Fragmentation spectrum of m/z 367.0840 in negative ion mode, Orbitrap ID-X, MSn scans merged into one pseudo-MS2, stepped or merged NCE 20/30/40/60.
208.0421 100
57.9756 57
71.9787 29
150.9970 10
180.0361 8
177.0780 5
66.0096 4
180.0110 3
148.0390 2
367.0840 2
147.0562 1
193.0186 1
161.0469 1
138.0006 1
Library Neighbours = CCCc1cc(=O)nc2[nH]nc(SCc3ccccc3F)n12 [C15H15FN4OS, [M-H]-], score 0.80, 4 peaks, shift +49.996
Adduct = [M-H]-
Neutral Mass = 368.0919
Formula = C16H15F3N4OS
Groups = thioether, benzene ring, pyrimidine, trifluoromethyl
Smiles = CCCc1cc(=O)nc2[nH]nc(SCc3cccc(C(F)(F)F)c3)n12
